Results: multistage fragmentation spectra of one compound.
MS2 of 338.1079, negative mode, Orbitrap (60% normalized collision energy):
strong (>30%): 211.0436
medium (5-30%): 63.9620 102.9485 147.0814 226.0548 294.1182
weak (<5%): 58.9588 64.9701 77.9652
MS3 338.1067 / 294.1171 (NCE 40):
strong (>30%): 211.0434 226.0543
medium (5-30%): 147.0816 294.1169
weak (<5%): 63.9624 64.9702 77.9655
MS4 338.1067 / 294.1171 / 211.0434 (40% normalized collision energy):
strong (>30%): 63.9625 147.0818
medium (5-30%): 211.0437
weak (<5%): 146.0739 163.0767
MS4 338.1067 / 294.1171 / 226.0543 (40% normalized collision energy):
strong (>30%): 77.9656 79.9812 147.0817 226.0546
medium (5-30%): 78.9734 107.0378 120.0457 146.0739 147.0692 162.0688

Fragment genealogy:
C16H20NO5S-, minus CO2 gives C15H20NO3S-, minus C5H9N gives C10H11O3S-
C16H20NO5S-, minus CO2 gives C15H20NO3S-, minus C5H8 gives C10H12NO3S-
1. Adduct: [M-H]-
2. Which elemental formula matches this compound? C16H21NO5S
3. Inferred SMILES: CC1C(C(=O)O)CCN1S(=O)(=O)c1ccc2c(c1)CC(C)(C)O2
